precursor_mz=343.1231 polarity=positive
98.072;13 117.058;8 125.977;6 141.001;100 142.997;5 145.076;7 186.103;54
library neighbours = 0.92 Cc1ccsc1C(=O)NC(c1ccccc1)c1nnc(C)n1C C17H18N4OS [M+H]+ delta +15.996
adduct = [M+H]+
neutral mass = 342.1150
formula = C17H18N4O2S
precursor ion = C17H19N4O2S+
fragments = 186.103 C11H12N3+, 141.001 C6H5O2S+, 117.058 C8H7N+, 98.072 C4H8N3+
rdbe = 11
smiles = COc1ccsc1C(=O)NC(c1ccccc1)c1nnc(C)n1C
name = N-[(4,5-dimethyl-4H-1,2,4-triazol-3-yl)(phenyl)methyl]-3-methoxythiophene-2-carboxamide
instrument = Bruker timsTOF Pro 2
collision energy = 40 eV
ccs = 180.3
